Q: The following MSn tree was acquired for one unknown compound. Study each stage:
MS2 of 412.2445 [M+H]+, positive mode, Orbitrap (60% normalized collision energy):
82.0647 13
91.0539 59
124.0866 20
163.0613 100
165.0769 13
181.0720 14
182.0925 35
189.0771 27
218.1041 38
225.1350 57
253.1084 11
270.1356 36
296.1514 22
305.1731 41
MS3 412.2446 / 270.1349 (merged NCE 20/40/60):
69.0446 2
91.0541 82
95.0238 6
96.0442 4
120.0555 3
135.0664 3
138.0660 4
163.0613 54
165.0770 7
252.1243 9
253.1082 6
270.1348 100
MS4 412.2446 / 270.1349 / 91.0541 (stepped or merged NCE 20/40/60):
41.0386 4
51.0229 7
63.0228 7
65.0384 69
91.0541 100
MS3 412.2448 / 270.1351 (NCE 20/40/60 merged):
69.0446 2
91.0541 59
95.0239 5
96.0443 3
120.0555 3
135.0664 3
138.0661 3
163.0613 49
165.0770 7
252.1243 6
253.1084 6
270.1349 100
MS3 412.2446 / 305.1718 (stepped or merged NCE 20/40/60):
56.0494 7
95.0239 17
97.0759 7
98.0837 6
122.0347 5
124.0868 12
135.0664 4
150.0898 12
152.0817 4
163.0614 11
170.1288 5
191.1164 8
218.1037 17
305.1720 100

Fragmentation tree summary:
C21H30N7O2+, minus C7H14N2O gives C14H16N5O+, minus C7H9N5O gives C7H7+
C21H30N7O2+, minus C7H9N gives C14H21N6O2+
Q: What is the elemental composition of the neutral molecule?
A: C21H29N7O2
Q: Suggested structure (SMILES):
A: CC(C)NC(=O)CN1CCN(c2ncc(C(=O)NCc3ccccc3)c(N)n2)CC1
Q: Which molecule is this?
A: 4-AMINO-N-BENZYL-2-(4-{[(PROPAN-2-YL)CARBAMOYL]METHYL}PIPERAZIN-1-YL)PYRIMIDINE-5-CARBOXAMIDE
